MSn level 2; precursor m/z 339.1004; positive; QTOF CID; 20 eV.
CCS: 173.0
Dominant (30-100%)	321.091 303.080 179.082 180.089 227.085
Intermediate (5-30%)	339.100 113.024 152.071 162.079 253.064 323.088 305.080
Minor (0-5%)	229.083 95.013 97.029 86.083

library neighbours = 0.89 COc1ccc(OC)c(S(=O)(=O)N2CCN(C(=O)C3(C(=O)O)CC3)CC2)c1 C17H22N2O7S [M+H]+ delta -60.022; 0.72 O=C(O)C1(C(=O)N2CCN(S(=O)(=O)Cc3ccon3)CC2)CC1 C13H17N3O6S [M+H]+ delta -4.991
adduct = [M+H]+
formula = C15H18N2O5S
fragments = 321.091 C15H17N2O4S+; 303.080 C15H15N2O3S+; 179.082 C9H11N2O2+
rdbe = 8
smiles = O=C(O)C1(C(=O)N2CCN(S(=O)(=O)c3ccccc3)CC2)CC1
name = 1-[4-(benzenesulfonyl)piperazine-1-carbonyl]cyclopropane-1-carboxylic acid
